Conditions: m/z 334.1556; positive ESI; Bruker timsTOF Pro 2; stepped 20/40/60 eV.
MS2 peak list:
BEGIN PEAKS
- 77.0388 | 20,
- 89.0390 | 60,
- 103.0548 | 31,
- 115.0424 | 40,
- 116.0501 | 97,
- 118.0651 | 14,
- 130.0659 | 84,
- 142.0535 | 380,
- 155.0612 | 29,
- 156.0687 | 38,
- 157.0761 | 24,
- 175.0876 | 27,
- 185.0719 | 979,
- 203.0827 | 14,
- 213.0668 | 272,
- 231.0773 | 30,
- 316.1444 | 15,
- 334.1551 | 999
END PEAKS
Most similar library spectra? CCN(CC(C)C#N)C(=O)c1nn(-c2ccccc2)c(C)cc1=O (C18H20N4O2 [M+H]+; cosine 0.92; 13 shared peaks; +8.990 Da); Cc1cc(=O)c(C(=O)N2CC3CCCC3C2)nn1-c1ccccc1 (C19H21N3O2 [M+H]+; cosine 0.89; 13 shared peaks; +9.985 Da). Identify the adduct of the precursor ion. [M+H]+. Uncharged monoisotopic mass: 333.1477. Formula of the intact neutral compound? C20H19N3O2. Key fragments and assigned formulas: 213.0668 C12H9N2O2+, 185.0719 C11H9N2O+, 156.0687 C10H8N2+, 142.0535 C9H6N2+, 130.0659 C9H8N+, 116.0501 C8H6N+, 115.0424 C8H5N+, 89.0390 C7H5+. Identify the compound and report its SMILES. Cc1ccc(N(C)C(=O)c2nn(-c3ccccc3)c(C)cc2=O)cc1.
